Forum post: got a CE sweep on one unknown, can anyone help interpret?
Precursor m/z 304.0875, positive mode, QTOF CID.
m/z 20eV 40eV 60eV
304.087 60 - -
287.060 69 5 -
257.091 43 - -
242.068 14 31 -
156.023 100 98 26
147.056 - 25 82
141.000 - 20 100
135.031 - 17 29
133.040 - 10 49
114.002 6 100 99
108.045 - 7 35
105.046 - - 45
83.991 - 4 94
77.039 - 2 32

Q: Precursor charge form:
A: [M+H]+
Q: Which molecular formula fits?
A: C13H13N5O2S
Q: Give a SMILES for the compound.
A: COc1ccc(-c2noc(-c3c(SC)n[nH]c3N)n2)cc1
